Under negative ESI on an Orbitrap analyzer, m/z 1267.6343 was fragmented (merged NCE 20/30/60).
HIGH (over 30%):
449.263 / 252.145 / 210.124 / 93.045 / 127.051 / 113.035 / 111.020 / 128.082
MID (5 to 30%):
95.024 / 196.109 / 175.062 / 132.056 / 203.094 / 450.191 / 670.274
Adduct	[M-H]-
Neutral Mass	1268.6414
Formula	C59H84N18O14
Groups	amide; lactam; phenol; alcohol; urea; guanidine; benzene ring
Smiles	C(=O)(NC(COC(C)(C)C)C(=O)NC(CC(C)C)C(=O)NC(CCCN=C(N)N)C(=O)N1CCCC1C(=O)NNC(N)=O)C(Cc1ccc(O)cc1)NC(=O)C(CO)NC(=O)C(Cc1c[nH]c2ccccc12)NC(=O)C(Cc1cnc[nH]1)NC(=O)C1CCC(=O)N1
Name	goserelin
